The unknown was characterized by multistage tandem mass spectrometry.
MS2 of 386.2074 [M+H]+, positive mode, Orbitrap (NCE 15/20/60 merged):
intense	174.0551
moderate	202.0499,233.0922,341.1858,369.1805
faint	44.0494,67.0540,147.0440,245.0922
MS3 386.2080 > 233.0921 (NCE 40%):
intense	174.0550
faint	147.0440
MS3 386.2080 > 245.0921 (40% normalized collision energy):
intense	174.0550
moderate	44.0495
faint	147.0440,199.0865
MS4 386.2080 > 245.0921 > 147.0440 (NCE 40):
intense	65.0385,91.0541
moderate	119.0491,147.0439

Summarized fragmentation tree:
C21H28N3O4+ -(C9H15NO)-> C12H13N2O3+
C21H28N3O4+ -(C8H15NO)-> C13H13N2O3+ -(C4H6N2O)-> C9H7O2+
{"formula": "C21H27N3O4", "smiles": "Cc1ccc2c(c1)C(=O)N(CC(=O)N(CCC1CCCCC1)CC(N)=O)C2=O"}
